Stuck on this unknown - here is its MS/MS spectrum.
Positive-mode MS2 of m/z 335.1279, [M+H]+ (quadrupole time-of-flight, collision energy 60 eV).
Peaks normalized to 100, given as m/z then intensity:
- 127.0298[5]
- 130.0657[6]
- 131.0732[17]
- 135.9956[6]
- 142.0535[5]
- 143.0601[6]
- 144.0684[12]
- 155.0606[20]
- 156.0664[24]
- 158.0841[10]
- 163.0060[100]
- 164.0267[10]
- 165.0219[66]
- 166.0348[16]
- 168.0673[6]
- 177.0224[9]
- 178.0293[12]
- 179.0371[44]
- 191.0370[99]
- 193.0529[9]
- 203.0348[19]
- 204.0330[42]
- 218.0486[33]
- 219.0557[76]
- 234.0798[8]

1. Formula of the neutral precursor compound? C16H19ClN4O2
2. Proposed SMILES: N#Cc1c(Cl)cccc1N1CCN(C2(C(N)=O)CCOC2)CC1
